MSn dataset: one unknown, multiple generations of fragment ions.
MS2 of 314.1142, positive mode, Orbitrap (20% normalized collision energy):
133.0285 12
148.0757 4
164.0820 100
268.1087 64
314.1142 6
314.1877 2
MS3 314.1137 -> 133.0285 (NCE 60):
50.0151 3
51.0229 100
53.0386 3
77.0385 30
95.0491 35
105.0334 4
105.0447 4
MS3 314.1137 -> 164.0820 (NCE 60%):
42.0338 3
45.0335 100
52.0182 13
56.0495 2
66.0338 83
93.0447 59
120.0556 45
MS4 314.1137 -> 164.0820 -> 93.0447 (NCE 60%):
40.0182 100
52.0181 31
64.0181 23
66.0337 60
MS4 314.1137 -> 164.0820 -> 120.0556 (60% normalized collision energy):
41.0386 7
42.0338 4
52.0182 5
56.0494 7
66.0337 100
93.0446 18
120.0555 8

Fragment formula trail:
C16H16N3O4+ -(C8H11N3O2)-> C8H5O2+
C16H16N3O4+ -(C8H6O3)-> C8H10N3O+ -(C3H5NO)-> C5H5N2+
C16H16N3O4+ -(C8H6O3)-> C8H10N3O+ -(C2H4O)-> C6H6N3+
ADDUCT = [M+H]+
FORMULA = C16H15N3O4
SMILES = Cc1cc(C(=O)N2CCOc3ccccc3C2C(=O)O)ncn1
NAME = 4-(6-methylpyrimidine-4-carbonyl)-2,3,4,5-tetrahydro-1,4-benzoxazepine-5-carboxylic acid
